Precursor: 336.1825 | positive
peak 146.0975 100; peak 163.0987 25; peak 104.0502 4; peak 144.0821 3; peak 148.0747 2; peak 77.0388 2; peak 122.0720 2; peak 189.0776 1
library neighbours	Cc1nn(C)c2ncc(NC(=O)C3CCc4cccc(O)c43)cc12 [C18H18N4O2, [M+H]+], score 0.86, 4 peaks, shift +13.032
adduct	[M+H]+
formula	C19H21N5O
fragments	163.0987 C8H11N4+, 146.0975 C10H12N+, 104.0502 C7H6N+
rdbe	12
groups	amide; aniline nitrogen; benzene ring; pyridine; pyrrolidine; pyrazole
smiles	Cc1nn(C)c2ncc(NC(=O)C3CCCN3c3ccccc3)cc12
name	N-{1,3-dimethyl-1H-pyrazolo[3,4-b]pyridin-5-yl}-1-phenylpyrrolidine-2-carboxamide
instrument	Bruker timsTOF Pro 2
collision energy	40 eV
ccs	185.6
